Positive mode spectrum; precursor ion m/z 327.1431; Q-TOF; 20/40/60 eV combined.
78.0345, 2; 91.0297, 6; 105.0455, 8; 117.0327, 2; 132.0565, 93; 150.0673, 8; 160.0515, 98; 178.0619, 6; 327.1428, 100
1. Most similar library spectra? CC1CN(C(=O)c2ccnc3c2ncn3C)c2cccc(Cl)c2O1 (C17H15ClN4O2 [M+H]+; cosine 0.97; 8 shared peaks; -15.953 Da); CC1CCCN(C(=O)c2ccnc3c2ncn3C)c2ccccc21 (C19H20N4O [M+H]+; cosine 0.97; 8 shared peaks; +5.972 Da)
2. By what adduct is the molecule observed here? [M+H]+
3. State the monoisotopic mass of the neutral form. 326.1354
4. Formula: C15H17F3N4O
5. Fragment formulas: 160.0515 C8H6N3O+
6. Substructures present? amide, pyridine, imidazole, trifluoromethyl
7. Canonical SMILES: Cn1cnc2c(C(=O)N3CCCCCC3C(F)(F)F)ccnc21
